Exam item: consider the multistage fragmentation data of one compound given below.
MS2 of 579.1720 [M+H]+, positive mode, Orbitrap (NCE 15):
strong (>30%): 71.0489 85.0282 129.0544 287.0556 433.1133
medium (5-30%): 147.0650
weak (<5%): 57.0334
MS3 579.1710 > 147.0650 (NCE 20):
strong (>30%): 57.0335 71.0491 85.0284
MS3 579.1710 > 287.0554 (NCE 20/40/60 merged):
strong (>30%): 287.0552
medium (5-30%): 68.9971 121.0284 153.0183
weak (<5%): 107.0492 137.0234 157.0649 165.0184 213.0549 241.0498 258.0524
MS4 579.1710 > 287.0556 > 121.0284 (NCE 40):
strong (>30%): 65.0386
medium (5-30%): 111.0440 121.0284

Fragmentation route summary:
C27H31O14+ -(C21H20O10)-> C6H11O4+
C27H31O14+ -(C12H20O8)-> C15H11O6+
Top-ranked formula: C27H30O14
Compound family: Flavonoid glycosides
Origin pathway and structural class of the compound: Shikimates and Phenylpropanoids > Flavonoids > Flavonols
Structure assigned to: Kaempferitrin
Report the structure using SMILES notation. CC1OC(Oc2cc(O)c3c(=O)c(OC4OC(C)C(O)C(O)C4O)c(-c4ccc(O)cc4)oc3c2)C(O)C(O)C1O
